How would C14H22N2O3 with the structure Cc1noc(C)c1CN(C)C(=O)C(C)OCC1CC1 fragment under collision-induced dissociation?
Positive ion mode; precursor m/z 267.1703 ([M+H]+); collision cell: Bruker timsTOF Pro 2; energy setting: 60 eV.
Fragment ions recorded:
65.0402:11[C5H5+] 67.0423:35[C4H5N+] 68.0501:100[C4H6N+] 70.0654:10[C4H8N+] 77.0381:10[C6H5+] 79.0551:17[C6H7+] 80.0491:36[C5H6N+] 81.0577:8[C5H7N+] 82.0651:93[C5H8N+] 84.0440:14[C4H6NO+] 86.0604:9[C4H8NO+] 94.0658:23[C6H8N+] 98.0604:7[C5H8NO+] 106.0618:8 107.0747:14[C7H9N+] 108.0803:11[C7H10N+] 110.0611:33[C6H8NO+] 120.0804:10[C8H10N+] 125.0717:13[C6H9N2O+] 135.0912:9[C8H11N2+]
CCS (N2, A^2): 160.2
